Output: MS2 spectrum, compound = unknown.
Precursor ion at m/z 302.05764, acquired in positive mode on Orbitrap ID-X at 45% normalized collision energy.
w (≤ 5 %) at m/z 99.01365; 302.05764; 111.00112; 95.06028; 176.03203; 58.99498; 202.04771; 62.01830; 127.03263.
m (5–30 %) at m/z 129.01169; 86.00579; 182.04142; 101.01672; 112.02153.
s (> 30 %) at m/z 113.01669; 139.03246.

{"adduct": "[M+H]+", "formula": "C12H10F3N3OS", "smiles": "FC(F)(F)c1cc(OC2CN(c3nccs3)C2)ccn1"}
